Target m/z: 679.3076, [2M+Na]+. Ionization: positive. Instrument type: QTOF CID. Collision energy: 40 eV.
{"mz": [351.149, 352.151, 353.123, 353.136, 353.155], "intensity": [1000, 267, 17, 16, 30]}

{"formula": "C19H21FN2O2"}
